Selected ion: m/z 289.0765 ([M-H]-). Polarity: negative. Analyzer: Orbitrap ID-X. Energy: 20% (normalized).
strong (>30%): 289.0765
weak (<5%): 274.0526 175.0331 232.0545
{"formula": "C13H14N4O2S", "smiles": "CC(Nc1c(C#N)c(=O)n(C)c(=O)n1C)c1ccsc1"}
